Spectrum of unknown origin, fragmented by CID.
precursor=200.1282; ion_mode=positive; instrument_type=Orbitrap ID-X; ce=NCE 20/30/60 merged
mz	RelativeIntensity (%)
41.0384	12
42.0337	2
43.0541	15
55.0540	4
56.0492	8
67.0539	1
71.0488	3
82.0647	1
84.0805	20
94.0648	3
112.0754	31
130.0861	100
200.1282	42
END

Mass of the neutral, [M+H]+ basis: 200.1282 - 1.0073 = 199.1209 Da
Just C10H17NO3 matches inside 5 ppm; mass error +0.4 ppm, RDBE 3.
So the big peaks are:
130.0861 C6H12NO2+, loss of C4H6O
112.0754 C6H10NO+, loss of C4H8O2
84.0805 C5H10N+, loss of C5H8O3; tetrahydropyridinium (piperidine type)
56.0492 C3H6N+, loss of C7H12O3
55.0540 C4H7+, loss of C6H11NO3
43.0541 C3H7+, loss of C7H11NO3
41.0384 C3H5+, loss of C7H13NO3
Q: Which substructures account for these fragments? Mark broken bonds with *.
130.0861 *N1CCC(C(=O)O)CC1
84.0805 *C1CCN(*)CC1
With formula C10H17NO3, the structure that explains the spectrum is O=C(C(C)C)N1CCC(C(=O)O)CC1.
